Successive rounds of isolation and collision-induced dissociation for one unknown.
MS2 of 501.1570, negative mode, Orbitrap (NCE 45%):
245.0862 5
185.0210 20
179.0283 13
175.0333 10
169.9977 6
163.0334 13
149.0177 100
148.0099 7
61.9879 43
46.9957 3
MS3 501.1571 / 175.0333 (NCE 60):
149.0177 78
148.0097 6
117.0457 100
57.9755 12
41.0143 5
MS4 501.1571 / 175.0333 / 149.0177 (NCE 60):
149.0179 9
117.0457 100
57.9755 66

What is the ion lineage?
C23H29N6OS3-, minus C14H22N4OS2 gives C9H7N2S-, minus C2H2 gives C7H5N2S-
Q: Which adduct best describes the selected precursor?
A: [M-H]-
Q: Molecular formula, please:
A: C23H30N6OS3
Q: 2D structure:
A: S(CCN1CCN(CC(=O)Nc2c(SC)cc(C)nc2SC)CC1)c1nc2ccccc2[nH]1
